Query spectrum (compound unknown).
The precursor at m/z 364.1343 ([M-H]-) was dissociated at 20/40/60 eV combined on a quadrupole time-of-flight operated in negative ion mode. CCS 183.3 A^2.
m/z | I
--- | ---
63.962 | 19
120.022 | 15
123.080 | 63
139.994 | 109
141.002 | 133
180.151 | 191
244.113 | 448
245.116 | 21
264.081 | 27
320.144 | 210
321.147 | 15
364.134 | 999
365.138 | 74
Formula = C17H23N3O4S
Smiles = CC(C)Cn1ncc(NS(=O)(=O)c2cccc(C(=O)O)c2)c1C(C)C
Name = 3-{[1-(2-methylpropyl)-5-(propan-2-yl)-1H-pyrazol-4-yl]sulfamoyl}benzoic acid
